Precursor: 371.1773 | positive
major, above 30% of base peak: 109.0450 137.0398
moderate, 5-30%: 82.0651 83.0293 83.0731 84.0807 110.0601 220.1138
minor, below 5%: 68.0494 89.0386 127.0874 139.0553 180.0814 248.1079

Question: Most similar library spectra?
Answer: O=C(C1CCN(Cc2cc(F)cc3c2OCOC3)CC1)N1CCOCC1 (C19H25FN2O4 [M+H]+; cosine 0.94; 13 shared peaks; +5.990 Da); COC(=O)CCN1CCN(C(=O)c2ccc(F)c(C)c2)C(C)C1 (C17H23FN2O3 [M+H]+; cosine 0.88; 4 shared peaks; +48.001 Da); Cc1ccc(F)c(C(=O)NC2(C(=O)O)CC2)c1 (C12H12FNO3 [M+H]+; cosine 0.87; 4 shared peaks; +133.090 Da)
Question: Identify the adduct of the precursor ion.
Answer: [M+H]+
Question: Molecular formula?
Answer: C21H23FN2O3
Question: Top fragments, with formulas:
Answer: 137.0398 C8H6FO+, 109.0450 C7H6F+, 83.0731 C5H9N+, 83.0293 C5H4F+, 82.0651 C5H8N+
Question: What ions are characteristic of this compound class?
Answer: 109.0450 = fluorobenzyl, 84.0807 = tetrahydropyridinium (piperidine type)
Question: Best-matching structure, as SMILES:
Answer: NC(=O)C1CCCN(Cc2cc(F)cc3c2OC(c2ccccc2)OC3)C1
Question: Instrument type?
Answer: Bruker timsTOF Pro 2
Question: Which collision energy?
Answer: 60 eV
Question: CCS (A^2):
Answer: 182.3
